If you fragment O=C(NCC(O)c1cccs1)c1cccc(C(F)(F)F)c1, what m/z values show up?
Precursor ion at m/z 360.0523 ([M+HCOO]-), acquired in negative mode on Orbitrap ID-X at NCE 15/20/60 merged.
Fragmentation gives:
41.9983 / 5
44.9979 / 8
82.9960 / 16
84.0090 / 25
145.0272 / 16
162.0363 / 3
182.0425 / 2
201.0172 / 4
202.0489 / 4
230.0427 / 49
314.0460 / 100
